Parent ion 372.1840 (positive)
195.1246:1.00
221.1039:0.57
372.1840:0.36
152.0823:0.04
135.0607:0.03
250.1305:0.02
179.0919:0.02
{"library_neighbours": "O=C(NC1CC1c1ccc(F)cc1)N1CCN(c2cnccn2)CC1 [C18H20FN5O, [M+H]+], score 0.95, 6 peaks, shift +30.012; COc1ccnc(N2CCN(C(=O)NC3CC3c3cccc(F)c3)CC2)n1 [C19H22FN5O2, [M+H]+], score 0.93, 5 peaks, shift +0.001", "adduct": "[M+H]+", "candidate_formulas": "C19H22FN5O2 (+2.6 ppm), C15H30FNO6S (-2.9 ppm), C19H31ClNO2P (-3.7 ppm), C15H31Cl2N3O3 (+6.7 ppm), C14H25N7O3S (+7.4 ppm); 55 CHNOPSFCl formulas within 10 ppm", "formula": "C19H22FN5O2", "fragments": "221.1039 C10H13N4O2+; 195.1246 C9H15N4O+; 152.0823 C7H10N3O+", "groups": "methoxy; urea; benzene ring; piperazine; pyrimidine; aryl fluoride", "smiles": "COc1ccnc(N2CCN(C(=O)NC3CC3c3ccc(F)cc3)CC2)n1", "instrument": "Bruker timsTOF Pro 2", "collision_energy": "20 eV", "ccs": "181.2"}
